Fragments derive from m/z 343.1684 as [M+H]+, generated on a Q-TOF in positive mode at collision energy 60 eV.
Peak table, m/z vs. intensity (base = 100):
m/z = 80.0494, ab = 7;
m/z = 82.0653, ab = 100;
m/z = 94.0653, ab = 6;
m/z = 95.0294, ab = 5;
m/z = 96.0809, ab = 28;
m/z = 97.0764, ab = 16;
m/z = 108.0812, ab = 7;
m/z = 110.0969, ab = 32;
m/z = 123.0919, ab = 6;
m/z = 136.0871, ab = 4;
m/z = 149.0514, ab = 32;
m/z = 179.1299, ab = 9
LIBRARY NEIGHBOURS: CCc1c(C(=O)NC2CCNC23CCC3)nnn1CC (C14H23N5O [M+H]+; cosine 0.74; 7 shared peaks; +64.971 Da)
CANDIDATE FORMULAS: C9H21ClF2N10 (+1.2 ppm), C17H19FN6O (+2.0 ppm), C12H26N2O9 (-7.9 ppm); 55 CHNOPSFCl formulas within 10 ppm
FORMULA: C17H19FN6O
FRAGMENTS: 149.0514 C8H6FN2+; 110.0969 C7H12N+; 96.0809 C6H10N+; 82.0653 C5H8N+; 80.0494 C5H6N+
SMILES: Fc1ccccc1-c1noc(CN2CCCC(Cn3ccnn3)C2)n1
